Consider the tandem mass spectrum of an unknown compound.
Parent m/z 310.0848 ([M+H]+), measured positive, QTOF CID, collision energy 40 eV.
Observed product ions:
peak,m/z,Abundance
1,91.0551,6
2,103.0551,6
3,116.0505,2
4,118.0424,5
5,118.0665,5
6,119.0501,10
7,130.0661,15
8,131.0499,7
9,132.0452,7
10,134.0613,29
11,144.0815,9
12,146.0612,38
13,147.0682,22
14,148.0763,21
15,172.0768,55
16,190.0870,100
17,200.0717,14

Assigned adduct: [M+H]+. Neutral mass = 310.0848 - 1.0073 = 309.0775 Da.
Mass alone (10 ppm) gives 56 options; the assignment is C15H16ClNO4, error +2.4 ppm, RDBE 8.
Sub-formulas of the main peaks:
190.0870 C11H12NO2+, loss of C4H5ClO2
172.0768 C11H10NO+, loss of C4H7ClO3
148.0763 C9H10NO+, loss of C6H7ClO3
147.0682 C9H9NO+, loss of C6H8ClO3
146.0612 C9H8NO+, loss of C6H9ClO3
134.0613 C8H8NO+, loss of C7H9ClO3
130.0661 C9H8N+, loss of C6H9ClO4
Solution: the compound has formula C15H16ClNO4 and SMILES C=C(Cl)COC(=O)C(C)(O)CN1Cc2ccccc2C1=O.
